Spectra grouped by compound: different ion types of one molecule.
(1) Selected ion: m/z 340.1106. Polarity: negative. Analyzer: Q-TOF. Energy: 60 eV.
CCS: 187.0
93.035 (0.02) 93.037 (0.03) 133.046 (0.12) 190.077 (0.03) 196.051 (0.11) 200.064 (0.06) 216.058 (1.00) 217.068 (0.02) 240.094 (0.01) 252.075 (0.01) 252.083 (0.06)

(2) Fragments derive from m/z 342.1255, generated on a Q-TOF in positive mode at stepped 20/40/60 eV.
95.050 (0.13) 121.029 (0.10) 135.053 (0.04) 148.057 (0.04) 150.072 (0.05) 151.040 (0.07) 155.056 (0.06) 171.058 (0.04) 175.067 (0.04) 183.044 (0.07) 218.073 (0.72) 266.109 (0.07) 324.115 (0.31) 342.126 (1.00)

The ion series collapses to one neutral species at 341.1179 from 340.1106 as [M-H]-, 341.1182 from 342.1255 as [M+H]+.
Question: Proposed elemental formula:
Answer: C18H16FN3O3
Question: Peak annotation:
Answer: from the [M+H]+ precursor, 324.115 C18H15FN3O2+; 266.109 C16H13FN3+; 218.073 C11H9FN3O+; 155.056 C7H9NO3+; 151.040 C8H7O3+
Question: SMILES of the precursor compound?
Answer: Cc1ccc(F)c(-c2cc(NC(=O)c3occ4c3CCOC4)[nH]n2)c1
